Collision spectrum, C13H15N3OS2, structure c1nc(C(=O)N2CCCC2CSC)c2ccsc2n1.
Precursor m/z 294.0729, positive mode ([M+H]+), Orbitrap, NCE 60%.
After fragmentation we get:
INTENSE, above 30% of base peak | 135.001
MODERATE, 5-30% | 67.054, 153.011, 192.022
FAINT, below 5% | 61.010, 65.038
